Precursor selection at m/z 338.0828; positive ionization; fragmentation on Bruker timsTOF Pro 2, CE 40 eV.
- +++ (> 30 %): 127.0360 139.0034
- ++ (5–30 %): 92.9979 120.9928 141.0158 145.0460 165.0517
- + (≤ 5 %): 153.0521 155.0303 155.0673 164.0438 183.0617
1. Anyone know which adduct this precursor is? [M+H]+
2. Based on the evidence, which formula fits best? C16H13F2NO5
3. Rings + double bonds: 10
4. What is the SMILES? O=C(O)c1coc(C(=O)NC2CCOC2c2ccc(F)c(F)c2)c1
